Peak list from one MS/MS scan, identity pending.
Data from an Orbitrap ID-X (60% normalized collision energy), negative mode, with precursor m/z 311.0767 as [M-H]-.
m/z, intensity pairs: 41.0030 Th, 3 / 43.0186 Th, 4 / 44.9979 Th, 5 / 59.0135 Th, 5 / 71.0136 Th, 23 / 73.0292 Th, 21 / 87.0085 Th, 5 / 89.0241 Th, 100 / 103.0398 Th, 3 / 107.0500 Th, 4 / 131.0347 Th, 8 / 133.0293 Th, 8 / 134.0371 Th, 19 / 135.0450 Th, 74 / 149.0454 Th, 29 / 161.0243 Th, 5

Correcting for [M-H]-, the parent compound comes out at 311.0767 + 1.0073 = 312.0840 Da.
Candidate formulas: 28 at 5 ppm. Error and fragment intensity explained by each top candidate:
C12H18F2O5S -1.0 ppm, 96%
C14H16O8 -1.7 ppm, 100%
C9H13N8O3P -2.7 ppm, 97%
Result: C14H16O8 (-1.7 ppm, RDBE 7). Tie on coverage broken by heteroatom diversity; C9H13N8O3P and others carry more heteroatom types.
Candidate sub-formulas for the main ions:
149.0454 C5H9O5-, loss of a caffeoyl unit (C9H6O3)
135.0450 C8H7O2-, loss of C6H8O6
134.0371 C8H6O2-, loss of C6H9O6
131.0347 C5H7O4-, loss of C9H8O4
89.0241 C3H5O3-, loss of C11H10O5
73.0292 C3H5O2-, loss of C11H10O6
71.0136 C3H3O2-, loss of C11H12O6
Which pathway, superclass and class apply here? Shikimates and Phenylpropanoids / Phenylpropanoids (C6-C3) / Cinnamic acids and derivatives
Has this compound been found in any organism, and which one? Bidens pilosa
Confirmed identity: 4-[(E)-3-(3,4-dihydroxyphenyl)prop-2-enoyl]oxy-2,3-dihydroxy-2-methylbutanoic acid, C14H16O8, CC(O)(C(=O)O)C(O)COC(=O)C=Cc1ccc(O)c(O)c1
